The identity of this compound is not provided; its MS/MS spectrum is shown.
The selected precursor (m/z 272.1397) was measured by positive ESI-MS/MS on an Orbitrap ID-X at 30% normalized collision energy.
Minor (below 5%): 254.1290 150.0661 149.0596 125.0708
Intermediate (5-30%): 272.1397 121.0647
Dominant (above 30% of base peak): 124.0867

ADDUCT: [M+H]+
NEUTRAL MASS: 271.1321
PRECURSOR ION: C15H18N3O2+
FORMULA: C15H17N3O2
RDBE: 9
GROUPS: amide, methoxy, benzene ring
SMILES: c1(CC(=O)Nc2cc(C)c(C)nn2)cccc(OC)c1
